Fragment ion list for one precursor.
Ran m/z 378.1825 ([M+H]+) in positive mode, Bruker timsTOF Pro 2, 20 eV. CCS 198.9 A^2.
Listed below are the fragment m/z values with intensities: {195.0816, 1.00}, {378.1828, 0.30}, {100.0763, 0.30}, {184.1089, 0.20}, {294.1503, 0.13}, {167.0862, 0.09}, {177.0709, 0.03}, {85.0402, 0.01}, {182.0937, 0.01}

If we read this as [M+H]+, the neutral should be 378.1825 - 1.0073 = 377.1752 Da.
My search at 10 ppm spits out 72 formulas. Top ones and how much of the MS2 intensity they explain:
C12H24FN9O2S -1.4 ppm, 100%
C13H28N7O2PS -2.8 ppm, 95%
C22H23N3O3 +3.4 ppm, 100%
C12H21F2N9O3 +4.5 ppm, 100%
Coverage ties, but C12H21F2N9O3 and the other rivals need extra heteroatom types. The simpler C22H23N3O3 is right (+3.4 ppm; RDBE 13).
What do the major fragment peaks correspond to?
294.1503 C19H20NO2+, loss of C3H4N2O
195.0816 C14H11O+, loss of C8H13N3O2
184.1089 C8H14N3O2+, loss of C14H10O
167.0862 C13H11+, loss of C9H13N3O3
100.0763 C5H10NO+, loss of C17H14N2O2
With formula C22H23N3O3, the structure that explains the spectrum is COC1CC(c2nnc(C)o2)N(C(=O)C2CC2c2ccc3ccccc3c2)C1.
